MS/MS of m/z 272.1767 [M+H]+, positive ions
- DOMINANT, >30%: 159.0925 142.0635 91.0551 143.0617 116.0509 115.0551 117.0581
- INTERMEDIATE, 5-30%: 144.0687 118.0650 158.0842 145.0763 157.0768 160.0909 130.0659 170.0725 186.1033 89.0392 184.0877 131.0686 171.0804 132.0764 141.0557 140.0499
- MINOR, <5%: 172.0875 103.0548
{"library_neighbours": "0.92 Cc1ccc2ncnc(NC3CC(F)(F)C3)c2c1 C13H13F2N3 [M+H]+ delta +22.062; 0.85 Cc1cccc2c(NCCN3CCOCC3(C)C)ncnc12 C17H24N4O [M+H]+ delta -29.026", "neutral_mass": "271.1685", "formula": "C16H21N3O", "precursor_ion": "C16H22N3O+", "fragments": "145.0763 C9H9N2+, 144.0687 C9H8N2+, 143.0617 C9H7N2+", "smiles": "Cc1cccc2c(N3CCOC(C)(C)C3C)ncnc12", "instrument": "Bruker timsTOF Pro 2", "collision_energy": "60 eV", "ccs": "161.5"}
